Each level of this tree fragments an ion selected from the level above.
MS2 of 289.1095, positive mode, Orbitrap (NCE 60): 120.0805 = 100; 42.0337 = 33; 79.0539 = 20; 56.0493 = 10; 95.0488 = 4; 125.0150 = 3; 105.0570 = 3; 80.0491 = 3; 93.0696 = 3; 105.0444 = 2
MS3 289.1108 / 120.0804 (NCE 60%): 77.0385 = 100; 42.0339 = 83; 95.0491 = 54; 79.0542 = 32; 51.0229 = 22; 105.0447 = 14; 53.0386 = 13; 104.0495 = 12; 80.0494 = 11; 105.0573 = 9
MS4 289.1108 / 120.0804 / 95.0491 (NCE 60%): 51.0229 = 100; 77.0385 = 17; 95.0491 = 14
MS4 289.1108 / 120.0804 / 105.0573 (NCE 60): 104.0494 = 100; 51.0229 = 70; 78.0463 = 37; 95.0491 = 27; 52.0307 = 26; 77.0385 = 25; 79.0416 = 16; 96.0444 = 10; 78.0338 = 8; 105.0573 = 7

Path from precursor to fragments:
C16H18ClN2O+, minus C8H8ClNO gives C8H10N+, minus CH3 gives C7H7N+
ADDUCT: [M+H-H2O]+
FORMULA: C16H19ClN2O2
SMILES: Cn1cccc1C(O)CCNC(=O)Cc1ccccc1Cl
